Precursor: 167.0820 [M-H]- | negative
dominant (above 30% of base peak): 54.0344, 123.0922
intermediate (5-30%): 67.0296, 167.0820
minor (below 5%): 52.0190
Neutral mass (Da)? 168.0899. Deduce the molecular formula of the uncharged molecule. C8H12N2O2. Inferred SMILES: OC(=O)c1cc(C(C)C)nn1C. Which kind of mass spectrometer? Orbitrap ID-X. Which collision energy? NCE 20.
